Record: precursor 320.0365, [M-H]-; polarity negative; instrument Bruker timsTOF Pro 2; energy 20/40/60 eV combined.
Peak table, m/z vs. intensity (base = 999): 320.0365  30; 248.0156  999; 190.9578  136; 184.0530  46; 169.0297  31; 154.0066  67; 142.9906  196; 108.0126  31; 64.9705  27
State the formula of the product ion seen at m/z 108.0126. C2H6NO2S-. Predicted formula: C12H16ClNO5S. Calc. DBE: 5. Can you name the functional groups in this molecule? carboxylic acid; methoxy; sulfonamide; benzene ring; aryl chloride. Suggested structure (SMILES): CCN(CCC(=O)O)S(=O)(=O)c1ccc(Cl)c(OC)c1.
